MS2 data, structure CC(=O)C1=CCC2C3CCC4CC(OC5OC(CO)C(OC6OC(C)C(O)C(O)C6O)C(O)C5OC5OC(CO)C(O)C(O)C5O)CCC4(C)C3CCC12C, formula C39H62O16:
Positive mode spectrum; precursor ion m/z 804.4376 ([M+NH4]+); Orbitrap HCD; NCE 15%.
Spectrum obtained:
strong (> 30 %): 309.1184 [C12H21O9+],317.2480 [C21H33O2+],129.0544 [C6H9O3+],147.0651 [C6H11O4+],273.0972 [C12H17O7+]
medium (5–30 %): 85.0282 [C4H5O2+],299.2375 [C21H31O+],255.0864 [C12H15O6+],325.1129 [C12H21O10+],145.0496 [C6H9O4+],127.0387 [C6H7O3+],165.0758 [C6H13O5+]
